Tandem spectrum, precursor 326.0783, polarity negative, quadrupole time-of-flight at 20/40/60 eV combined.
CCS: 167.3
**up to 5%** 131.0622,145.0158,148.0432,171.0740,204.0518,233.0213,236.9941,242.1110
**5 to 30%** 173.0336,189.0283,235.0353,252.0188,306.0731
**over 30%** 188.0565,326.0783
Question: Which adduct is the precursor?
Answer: [M-H]-
Question: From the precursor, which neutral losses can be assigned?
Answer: FH (hydrogen fluoride) to 306.0731
Question: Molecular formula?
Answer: C11H16F3N3O3S
Question: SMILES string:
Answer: CCNc1ncc(S(=O)(=O)N(C)CCO)cc1C(F)(F)F
Question: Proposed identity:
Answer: 6-(ethylamino)-N-(2-hydroxyethyl)-N-methyl-5-(trifluoromethyl)pyridine-3-sulfonamide
